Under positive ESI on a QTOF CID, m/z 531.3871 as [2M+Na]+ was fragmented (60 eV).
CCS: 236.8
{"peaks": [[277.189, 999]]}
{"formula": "C14H26N2O2"}
